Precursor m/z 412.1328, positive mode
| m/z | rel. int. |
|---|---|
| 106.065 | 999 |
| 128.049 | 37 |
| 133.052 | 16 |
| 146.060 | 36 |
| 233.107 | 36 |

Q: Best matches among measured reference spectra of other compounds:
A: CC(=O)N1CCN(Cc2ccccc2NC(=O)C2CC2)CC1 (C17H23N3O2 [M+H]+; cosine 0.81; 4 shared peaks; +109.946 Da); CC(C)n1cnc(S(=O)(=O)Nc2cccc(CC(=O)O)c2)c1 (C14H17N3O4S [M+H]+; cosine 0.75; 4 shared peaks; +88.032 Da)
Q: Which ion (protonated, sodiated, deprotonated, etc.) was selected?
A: [M+H]+
Q: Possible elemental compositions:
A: C19H15F2N7O2 (0.0 ppm), C21H21N3O4S (+0.6 ppm), C18H19F2N3O6 (+3.2 ppm), C23H23Cl2N3 (-3.4 ppm); 90 CHNOPSFCl formulas within 5 ppm
Q: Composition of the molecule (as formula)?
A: C21H21N3O4S
Q: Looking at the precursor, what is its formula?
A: C21H22N3O4S+
Q: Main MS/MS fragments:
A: 146.060 C9H8NO+; 106.065 C7H8N+
Q: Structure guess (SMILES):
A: O=C(Cc1ccc(NS(=O)(=O)c2cccc3cccnc23)cc1)N1CCOCC1
Q: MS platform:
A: Orbitrap ID-X
Q: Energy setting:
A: NCE 60
